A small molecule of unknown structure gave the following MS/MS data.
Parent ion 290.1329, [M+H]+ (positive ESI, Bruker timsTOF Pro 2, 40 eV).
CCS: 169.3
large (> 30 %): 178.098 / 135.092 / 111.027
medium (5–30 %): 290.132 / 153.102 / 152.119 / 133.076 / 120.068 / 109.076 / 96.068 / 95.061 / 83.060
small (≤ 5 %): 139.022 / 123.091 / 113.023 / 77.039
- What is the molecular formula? C15H19N3OS
- What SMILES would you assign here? Cc1cn2c(n1)CCC(NC(=O)Cc1ccc(C)s1)C2
